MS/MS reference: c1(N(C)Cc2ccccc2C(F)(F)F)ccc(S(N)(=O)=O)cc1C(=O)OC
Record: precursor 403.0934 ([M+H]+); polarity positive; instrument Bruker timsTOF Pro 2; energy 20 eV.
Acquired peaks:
S (over 30%): 323.1132, 403.0935 [C17H18F3N2O4S+], 228.0331 [C9H10NO4S+]
M (5 to 30%): 159.0422 [C8H6F3+], 164.0709 [C9H10NO2+], 180.0663
W (up to 5%): 244.0518, 371.0671 [C16H14F3N2O3S+]
